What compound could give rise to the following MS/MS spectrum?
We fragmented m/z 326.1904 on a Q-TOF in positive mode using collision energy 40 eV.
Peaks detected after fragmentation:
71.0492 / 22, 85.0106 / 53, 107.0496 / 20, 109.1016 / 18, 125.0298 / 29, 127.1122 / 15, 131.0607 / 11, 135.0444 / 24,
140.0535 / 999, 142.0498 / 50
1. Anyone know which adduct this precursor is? [M+H]+
2. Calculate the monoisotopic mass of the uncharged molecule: 325.1824
3. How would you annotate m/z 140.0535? C7H10NS+
4. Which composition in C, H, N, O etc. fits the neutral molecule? C16H27N3O2S
5. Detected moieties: urea; thiazole
6. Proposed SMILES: CCc1nc(C(C)NC(=O)NC(C)CCC2CCCO2)cs1
